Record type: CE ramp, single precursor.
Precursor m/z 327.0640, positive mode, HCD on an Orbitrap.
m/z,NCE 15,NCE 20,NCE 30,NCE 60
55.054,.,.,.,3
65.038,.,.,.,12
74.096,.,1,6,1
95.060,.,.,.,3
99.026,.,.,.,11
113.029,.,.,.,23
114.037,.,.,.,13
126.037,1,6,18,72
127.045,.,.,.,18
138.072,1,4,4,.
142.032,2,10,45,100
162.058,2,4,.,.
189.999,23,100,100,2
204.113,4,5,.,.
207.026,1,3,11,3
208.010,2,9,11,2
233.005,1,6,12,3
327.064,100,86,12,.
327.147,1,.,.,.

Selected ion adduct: [M+H]+. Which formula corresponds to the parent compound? C11H16F2N2O3S2. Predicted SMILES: Cc1ncsc1CCS(=O)(=O)NC(=O)C(C)C(C)(F)F.
